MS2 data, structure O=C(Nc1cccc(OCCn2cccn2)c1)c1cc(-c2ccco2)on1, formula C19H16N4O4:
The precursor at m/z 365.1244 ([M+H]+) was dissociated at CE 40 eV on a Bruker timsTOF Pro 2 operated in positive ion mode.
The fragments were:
+++ (>30%): [95.0613 [C5H7N2+]; 162.0191 [C8H4NO3+]]
++ (5-30%): [95.0140; 134.0606 [C8H8NO+]; 136.0400 [C7H6NO2+]; 144.0446 [C9H6NO+]; 162.0555 [C9H8NO2+]; 201.0663 [C11H9N2O2+]; 202.0378; 230.0928 [C12H12N3O2+]]
+ (<5%): [91.0556 [C7H7+]; 106.0302 [C6H4NO+]; 118.0296 [C7H4NO+]; 135.0685; 174.0427 [C9H6N2O2+]; 197.0712 [C12H9N2O+]; 225.0663 [C13H9N2O2+]; 253.0618 [C14H9N2O3+]; 279.0765 [C16H11N2O3+]]
Collision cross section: 186.0
